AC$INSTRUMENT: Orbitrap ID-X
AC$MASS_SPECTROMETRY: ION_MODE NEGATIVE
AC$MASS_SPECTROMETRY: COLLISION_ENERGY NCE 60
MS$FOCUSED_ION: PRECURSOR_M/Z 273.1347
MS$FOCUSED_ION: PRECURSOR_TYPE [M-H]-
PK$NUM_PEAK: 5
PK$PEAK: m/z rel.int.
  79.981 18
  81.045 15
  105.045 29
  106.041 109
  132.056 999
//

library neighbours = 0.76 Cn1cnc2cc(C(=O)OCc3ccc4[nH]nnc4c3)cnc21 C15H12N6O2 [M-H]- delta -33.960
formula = C14H18N4O2
fragments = 132.056 C7H6N3-
smiles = CC1(NC(=O)Nc2ccn3ccnc3c2)CCCOC1
